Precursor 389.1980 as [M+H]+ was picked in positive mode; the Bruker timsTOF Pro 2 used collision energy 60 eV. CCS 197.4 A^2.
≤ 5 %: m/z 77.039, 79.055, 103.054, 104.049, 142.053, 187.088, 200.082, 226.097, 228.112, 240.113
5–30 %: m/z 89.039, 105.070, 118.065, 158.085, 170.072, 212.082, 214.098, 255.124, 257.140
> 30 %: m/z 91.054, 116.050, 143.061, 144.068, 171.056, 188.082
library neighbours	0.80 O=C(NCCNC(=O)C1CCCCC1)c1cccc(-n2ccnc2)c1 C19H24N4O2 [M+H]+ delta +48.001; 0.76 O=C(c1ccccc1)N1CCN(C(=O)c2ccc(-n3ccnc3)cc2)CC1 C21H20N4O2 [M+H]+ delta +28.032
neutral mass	388.1899
candidate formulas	C23H24N4O2 (+2.1 ppm), C19H32O6S (-3.2 ppm), C17H32ClF3N2S (-5.0 ppm); 88 CHNOPSFCl formulas within 10 ppm
formula	C23H24N4O2
smiles	O=C(NC1CCN(C(=O)CCc2ccccc2)C1)c1ccc(-n2ccnc2)cc1
name	4-(1H-imidazol-1-yl)-N-[1-(3-phenylpropanoyl)pyrrolidin-3-yl]benzamide
